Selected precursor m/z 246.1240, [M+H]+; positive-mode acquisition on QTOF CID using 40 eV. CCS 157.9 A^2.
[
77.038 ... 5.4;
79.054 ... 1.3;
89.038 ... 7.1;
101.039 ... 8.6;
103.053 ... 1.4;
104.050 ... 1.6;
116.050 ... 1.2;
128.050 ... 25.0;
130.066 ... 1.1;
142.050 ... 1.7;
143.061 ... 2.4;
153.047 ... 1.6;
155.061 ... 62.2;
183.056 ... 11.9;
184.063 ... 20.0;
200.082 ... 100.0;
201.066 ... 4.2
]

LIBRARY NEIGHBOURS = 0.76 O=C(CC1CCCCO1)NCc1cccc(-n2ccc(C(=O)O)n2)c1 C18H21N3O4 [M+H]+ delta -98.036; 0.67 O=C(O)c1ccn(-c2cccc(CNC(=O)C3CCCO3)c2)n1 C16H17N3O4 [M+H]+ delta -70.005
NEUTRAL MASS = 245.1164
CANDIDATE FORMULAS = C13H15N3O2 (+1.2 ppm), C8H18F3N3S (-2.6 ppm), C10H19ClF3N (+3.7 ppm), C12H20ClNO2 (-6.3 ppm); 10 CHNOPSFCl formulas within 10 ppm
FORMULA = C13H15N3O2
DIAGNOSTIC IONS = 77.038 = phenyl
SMILES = CCOC(=O)c1ccn(-c2cccc(CN)c2)n1
NAME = ethyl 1-[3-(aminomethyl)phenyl]-1H-pyrazole-3-carboxylate
